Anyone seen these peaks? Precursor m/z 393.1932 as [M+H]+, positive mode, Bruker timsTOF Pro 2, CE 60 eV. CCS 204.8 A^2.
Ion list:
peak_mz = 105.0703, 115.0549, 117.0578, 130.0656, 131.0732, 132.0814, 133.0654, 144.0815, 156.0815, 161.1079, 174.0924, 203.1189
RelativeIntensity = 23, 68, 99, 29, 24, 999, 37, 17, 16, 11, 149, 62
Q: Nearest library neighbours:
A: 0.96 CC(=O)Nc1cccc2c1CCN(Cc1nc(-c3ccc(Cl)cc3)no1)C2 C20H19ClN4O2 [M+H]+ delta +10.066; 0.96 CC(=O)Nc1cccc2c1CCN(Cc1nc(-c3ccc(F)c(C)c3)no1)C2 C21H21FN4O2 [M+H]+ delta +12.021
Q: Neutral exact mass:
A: 392.1848
Q: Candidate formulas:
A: C15H30ClN6O2P (+0.7 ppm), C16H29ClF4N2O2 (+1.4 ppm), C21H29ClN2O3 (-1.9 ppm), C22H24N4O3 (+2.8 ppm), C17H33ClN4S2 (+6.1 ppm); 87 CHNOPSFCl formulas within 10 ppm
Q: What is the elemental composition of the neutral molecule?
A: C22H24N4O3
Q: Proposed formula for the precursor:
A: C22H25N4O3+
Q: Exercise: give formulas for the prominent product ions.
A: 203.1189 C12H15N2O+, 174.0924 C11H12NO+, 132.0814 C9H10N+, 117.0578 C8H7N+, 115.0549 C9H7+
Q: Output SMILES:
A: CCOc1ccc(-c2noc(CN3CCc4c(cccc4NC(C)=O)C3)n2)cc1
Q: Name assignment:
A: N-(2-{[3-(4-ethoxyphenyl)-1,2,4-oxadiazol-5-yl]methyl}-1,2,3,4-tetrahydroisoquinolin-5-yl)acetamide
